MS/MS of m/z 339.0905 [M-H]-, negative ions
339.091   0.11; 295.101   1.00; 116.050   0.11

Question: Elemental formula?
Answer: C19H17ClN2O2
Question: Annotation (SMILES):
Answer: CCCN1C(=O)C(O)(c2c[nH]c3ccccc23)c2cc(Cl)ccc21
Question: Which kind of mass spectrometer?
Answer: Orbitrap ID-X
Question: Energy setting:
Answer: NCE 15%
